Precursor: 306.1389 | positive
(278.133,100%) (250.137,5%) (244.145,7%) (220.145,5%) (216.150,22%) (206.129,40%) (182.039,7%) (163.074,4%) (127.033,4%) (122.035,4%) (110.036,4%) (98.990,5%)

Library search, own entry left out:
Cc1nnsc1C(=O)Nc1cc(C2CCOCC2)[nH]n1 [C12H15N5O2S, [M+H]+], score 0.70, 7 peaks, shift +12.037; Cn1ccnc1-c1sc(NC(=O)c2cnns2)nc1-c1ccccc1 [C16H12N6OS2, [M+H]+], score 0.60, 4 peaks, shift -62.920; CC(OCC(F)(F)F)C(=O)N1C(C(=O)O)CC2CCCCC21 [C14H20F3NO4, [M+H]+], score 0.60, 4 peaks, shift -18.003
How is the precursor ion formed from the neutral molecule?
[M+H]+
Molecular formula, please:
C14H19N5OS
Assigned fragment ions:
206.129 C11H16N3O+; 163.074 C8H9N3O+; 122.035 C5H4N3O+
Can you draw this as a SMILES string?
Cc1nnsc1C(=O)Nc1cc(CC2CCCCC2)n[nH]1
Which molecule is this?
N-[3-(cyclohexylmethyl)-1H-pyrazol-5-yl]-4-methyl-1,2,3-thiadiazole-5-carboxamide
MS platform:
Bruker timsTOF Pro 2
Collision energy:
20/40/60 eV combined
Collision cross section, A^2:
182.2
